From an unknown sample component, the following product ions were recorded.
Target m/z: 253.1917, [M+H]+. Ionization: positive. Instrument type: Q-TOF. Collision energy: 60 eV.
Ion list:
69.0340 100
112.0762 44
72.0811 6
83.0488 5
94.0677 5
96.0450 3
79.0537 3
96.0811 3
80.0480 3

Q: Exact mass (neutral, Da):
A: 252.1838
Q: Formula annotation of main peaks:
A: 112.0762 C6H10NO+, 96.0450 C5H6NO+, 83.0488 C5H7O+, 72.0811 C4H10N+, 69.0340 C4H5O+
Q: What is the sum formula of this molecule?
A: C14H24N2O2
Q: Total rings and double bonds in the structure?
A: 4
Q: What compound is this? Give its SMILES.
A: CC1CC(=O)NC(C(=O)NC2C(C)(C)C2(C)C)C1
